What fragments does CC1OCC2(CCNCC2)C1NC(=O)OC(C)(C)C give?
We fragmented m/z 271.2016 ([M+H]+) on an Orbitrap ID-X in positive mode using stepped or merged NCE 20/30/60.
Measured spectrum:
strong (>30%): 215.1391 [C10H19N2O3+]
medium (5-30%): 96.0806 [C6H10N+] 124.1119 [C8H14N+] 154.1225 [C9H16NO+] 171.1492 [C9H19N2O+] 271.2017 [C14H27N2O3+]
weak (<5%): 56.0494 [C3H6N+] 57.0698 [C4H9+] 74.0599 [C3H8NO+] 82.0650 [C5H8N+] 107.0854 [C8H11+] 110.0963 [C7H12N+] 136.1120 [C9H14N+] 153.1385 [C9H17N2+] 197.1284 [C10H17N2O2+]
